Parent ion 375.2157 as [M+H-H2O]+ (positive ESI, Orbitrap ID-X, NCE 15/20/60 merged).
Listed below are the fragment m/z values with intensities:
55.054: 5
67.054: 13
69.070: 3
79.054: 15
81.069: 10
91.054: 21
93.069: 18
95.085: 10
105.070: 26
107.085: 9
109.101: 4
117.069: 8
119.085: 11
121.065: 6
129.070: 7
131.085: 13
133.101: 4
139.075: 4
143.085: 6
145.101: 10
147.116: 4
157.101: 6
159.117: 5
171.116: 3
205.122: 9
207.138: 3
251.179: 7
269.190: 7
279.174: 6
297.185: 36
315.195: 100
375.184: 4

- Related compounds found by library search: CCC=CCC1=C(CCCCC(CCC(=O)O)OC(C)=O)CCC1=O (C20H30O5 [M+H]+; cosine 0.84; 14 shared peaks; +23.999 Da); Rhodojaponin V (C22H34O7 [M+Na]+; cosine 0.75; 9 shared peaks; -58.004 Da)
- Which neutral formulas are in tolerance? C16H33FN6S2 (-0.6 ppm), C22H32O6 (-2.3 ppm), C10H30ClFN10O3 (+3.8 ppm), C20H31F3O4 (+3.9 ppm), C18H28N6O4 (+4.6 ppm); 26 CHNOPSFCl formulas within 5 ppm
- Molecular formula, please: C22H32O6
- Any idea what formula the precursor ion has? C22H31O5+
- Which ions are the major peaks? 315.195 C20H27O3+; 297.185 C20H25O2+; 131.085 C10H11+; 105.070 C8H9+; 93.069 C7H9+; 91.054 C7H7+; 79.054 C6H7+; 67.054 C5H7+
- What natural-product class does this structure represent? Terpenoids / Diterpenoids
- Annotated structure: CC(=O)OCC12CCC(C)C(C)(CCC3=CC(=O)OC3)C1CC(O)C=C2CO
- Substance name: Blinin
- Taxonomic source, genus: Eschenbachia
